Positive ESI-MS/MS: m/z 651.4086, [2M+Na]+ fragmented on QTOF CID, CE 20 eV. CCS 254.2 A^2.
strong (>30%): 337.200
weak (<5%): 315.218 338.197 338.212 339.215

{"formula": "C18H26N4O", "fragments": "337.200 C18H26N4NaO+"}
